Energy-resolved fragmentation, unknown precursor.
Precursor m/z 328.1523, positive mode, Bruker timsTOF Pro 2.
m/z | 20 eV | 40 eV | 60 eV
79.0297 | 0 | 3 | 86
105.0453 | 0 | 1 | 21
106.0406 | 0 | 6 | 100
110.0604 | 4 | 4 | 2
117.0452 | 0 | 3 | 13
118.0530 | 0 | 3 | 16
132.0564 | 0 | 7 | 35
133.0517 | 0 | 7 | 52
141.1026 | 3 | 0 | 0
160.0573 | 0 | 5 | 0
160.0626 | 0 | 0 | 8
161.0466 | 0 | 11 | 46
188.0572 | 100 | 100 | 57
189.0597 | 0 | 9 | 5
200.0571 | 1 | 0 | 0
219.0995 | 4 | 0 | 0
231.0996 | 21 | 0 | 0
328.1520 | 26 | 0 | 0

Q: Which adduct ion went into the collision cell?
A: [M+H]+
Q: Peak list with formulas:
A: 231.0996 C10H11N6O+; 188.0572 C8H6N5O+; 133.0517 C6H5N4+; 132.0564 C7H6N3+; 118.0530 C7H6N2+; 117.0452 C7H5N2+; 105.0453 C6H5N2+; 79.0297 C4H3N2+
Q: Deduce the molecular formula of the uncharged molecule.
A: C15H17N7O2
Q: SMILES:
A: Cc1noc(C)c1CN(C)C(=O)Nc1cnn(-c2ncccn2)c1
